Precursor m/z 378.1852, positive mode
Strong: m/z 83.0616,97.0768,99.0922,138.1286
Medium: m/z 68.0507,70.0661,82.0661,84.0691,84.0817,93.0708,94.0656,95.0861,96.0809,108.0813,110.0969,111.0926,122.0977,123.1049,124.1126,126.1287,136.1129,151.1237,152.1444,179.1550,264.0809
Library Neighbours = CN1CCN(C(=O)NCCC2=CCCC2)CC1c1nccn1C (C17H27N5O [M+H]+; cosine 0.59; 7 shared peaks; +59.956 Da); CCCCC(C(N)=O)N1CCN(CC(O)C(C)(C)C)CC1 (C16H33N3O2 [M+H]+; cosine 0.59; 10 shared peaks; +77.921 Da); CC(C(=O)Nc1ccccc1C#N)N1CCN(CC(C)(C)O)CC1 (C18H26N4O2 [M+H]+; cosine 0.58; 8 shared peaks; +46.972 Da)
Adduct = [M+H]+
Formula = C19H27N3O3S
Fragments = 138.1286 C9H16N+, 99.0922 C5H11N2+, 97.0768 C5H9N2+, 83.0616 C4H7N2+, 70.0661 C4H8N+
Rdbe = 8
Name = 2-{[4-(2-cyclopentyl-2-methoxyethyl)piperazin-1-yl]sulfonyl}benzonitrile
Smiles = COC(CN1CCN(S(=O)(=O)c2ccccc2C#N)CC1)C1CCCC1
Instrument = Bruker timsTOF Pro 2
Collision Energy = 60 eV
Ccs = 192.9
